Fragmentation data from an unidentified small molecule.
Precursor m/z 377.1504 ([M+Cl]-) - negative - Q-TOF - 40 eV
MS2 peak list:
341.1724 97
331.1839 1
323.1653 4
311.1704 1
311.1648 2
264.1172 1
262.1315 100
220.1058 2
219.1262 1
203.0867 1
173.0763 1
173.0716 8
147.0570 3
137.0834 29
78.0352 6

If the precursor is [M+Cl]-, then M = 377.1504 - 34.9694 = 342.1810 Da.
Accurate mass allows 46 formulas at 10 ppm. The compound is C17H22N6O2 (+1.7 ppm, 10 rings plus double bonds).
Fragment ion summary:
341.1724 C17H21N6O2-, loss of hydrogen chloride (ClH)
262.1315 C12H16N5O2-, loss of C5H6ClN
173.0716 C10H9N2O-, loss of C7H13ClN4O
137.0834 C6H9N4-, loss of C11H13ClN2O2
78.0352 C5H4N-, loss of C12H18ClN5O2
Fragment-to-structure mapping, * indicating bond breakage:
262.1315 *C(=O)NC1CCOCC1Nc1cc(N(C)C)ncn1
137.0834 *Nc1cc(N(C)C)ncn1
78.0352 *c1ccncc1
Spectrum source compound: CN(C)c1cc(NC2COCCC2NC(=O)c2ccncc2)ncn1, C17H22N6O2.
